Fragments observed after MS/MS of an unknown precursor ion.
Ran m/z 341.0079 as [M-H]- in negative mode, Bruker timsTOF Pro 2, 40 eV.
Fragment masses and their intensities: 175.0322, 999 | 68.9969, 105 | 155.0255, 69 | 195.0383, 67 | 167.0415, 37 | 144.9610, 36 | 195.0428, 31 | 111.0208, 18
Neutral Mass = 342.0150
Precursor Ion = C12H10Cl2F3N2O2-
Fragments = 144.9610 C6H3Cl2-, 68.9969 CF3-
Formula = C12H11Cl2F3N2O2
Rdbe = 6
Groups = amide, benzene ring, trifluoromethyl, aryl chloride
Smiles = CC(NC(=O)c1cccc(Cl)c1Cl)C(=O)NCC(F)(F)F
